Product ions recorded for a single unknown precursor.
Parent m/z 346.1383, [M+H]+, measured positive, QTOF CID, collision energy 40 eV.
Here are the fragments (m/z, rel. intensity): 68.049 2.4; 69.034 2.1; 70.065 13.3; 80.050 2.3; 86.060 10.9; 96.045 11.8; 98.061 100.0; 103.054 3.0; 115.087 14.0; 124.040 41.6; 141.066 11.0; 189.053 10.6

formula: C15H18F3N3O3
smiles: NC(=O)C1CCN(C(=O)NCCc2ccc(OC(F)(F)F)cc2)C1
name: N1-{2-[4-(trifluoromethoxy)phenyl]ethyl}pyrrolidine-1,3-dicarboxamide
